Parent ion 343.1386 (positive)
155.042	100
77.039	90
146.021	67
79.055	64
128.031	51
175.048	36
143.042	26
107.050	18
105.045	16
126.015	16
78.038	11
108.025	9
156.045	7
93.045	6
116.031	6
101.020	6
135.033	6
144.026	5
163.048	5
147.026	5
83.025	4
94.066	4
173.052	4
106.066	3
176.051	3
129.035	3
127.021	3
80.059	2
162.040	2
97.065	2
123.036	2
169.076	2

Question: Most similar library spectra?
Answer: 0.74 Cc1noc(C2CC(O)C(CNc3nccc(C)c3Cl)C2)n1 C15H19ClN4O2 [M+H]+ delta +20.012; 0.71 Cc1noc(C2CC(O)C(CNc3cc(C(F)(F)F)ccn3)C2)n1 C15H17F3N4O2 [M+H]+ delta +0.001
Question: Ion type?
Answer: [M+H]+
Question: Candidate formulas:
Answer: C11H23ClN4O6 (+2.1 ppm), C15H17F3N4O2 (+2.8 ppm), C15H26ClF2O2P (-4.0 ppm), C18H16F2N4O (+6.2 ppm); 67 CHNOPSFCl formulas within 10 ppm
Question: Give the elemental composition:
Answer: C15H17F3N4O2
Question: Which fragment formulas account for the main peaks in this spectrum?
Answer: 175.048 C7H6F3N2+, 155.042 C7H5F2N2+, 146.021 C6H3F3N+, 128.031 C6H4F2N+, 79.055 C6H7+
Question: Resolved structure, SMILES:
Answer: Cc1noc(C2CC(O)C(CNc3cccc(C(F)(F)F)n3)C2)n1
Question: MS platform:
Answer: Bruker timsTOF Pro 2
Question: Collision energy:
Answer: 60 eV
Question: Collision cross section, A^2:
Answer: 178.6
